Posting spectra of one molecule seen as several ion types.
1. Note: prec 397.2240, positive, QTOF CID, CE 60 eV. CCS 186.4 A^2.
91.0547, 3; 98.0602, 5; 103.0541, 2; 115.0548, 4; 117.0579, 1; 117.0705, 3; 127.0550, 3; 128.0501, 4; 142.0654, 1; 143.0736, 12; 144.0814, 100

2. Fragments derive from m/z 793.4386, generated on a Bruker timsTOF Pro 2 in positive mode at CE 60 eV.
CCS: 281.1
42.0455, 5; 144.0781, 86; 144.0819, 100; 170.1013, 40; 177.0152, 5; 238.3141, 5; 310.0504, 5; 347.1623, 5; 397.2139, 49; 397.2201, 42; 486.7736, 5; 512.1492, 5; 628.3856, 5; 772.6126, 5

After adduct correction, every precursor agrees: 396.2167 from 397.2240 as [M+H]+; 396.2157 from 793.4386 as [2M+H]+.
FORMULA	C22H28N4O3
FRAGMENTS	from the [2M+H]+ precursor, 144.0819 C10H10N+; 42.0455 C3H6+
SMILES	C(=O)(Cn1cc(C)c2ccccc21)N(CCNC(=O)C1CCC(=O)N1C)C1CC1
NAME	N-cyclopropyl-2-(3-methyl-1H-indol-1-yl)-N-(2-{[(2S)-1-methyl-5-oxopyrrolidin-2-yl]formamido}ethyl)acetamide
